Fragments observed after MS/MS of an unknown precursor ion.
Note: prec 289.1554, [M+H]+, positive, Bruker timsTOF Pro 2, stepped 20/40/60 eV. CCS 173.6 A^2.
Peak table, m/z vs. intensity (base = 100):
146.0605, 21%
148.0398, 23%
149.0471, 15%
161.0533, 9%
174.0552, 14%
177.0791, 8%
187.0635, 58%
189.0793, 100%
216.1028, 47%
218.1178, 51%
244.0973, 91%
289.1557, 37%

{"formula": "C16H20N2O3", "smiles": "CCNC(=O)c1cc2c(OCC)cc3c(c2[nH]1)OC(C)C3"}
